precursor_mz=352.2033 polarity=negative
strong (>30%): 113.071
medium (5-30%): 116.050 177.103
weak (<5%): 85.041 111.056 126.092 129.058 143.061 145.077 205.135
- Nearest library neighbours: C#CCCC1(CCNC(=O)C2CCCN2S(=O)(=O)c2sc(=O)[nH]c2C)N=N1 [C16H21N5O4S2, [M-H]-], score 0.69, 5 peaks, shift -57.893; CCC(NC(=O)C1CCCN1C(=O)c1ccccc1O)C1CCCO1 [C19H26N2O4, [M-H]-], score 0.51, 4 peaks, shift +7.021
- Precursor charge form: [M-H]-
- Formula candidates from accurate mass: C21H27N3O2 (+0.7 ppm), C14H32FN5S2 (+6.4 ppm), C10H27N9O5 (-8.3 ppm); 30 CHNOPSFCl formulas within 10 ppm
- What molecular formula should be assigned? C21H27N3O2
- Annotated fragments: 177.103 C10H13N2O-, 116.050 C8H6N-, 113.071 C5H9N2O-
- Ring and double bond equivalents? 10
- Proposed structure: O=C(NCc1cc2ccccc2[nH]1)C1CCCN1C(=O)C1CCCCC1
- Identify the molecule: 1-cyclohexanecarbonyl-N-[(1H-indol-2-yl)methyl]pyrrolidine-2-carboxamide
- Instrument: Bruker timsTOF Pro 2
- Energy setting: 60 eV
- CCS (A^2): 187.1
